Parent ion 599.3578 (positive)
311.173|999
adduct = [2M+Na]+
formula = C17H24N2O2
instrument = Bruker timsTOF Pro 2
collision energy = 20 eV
ccs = 237.5
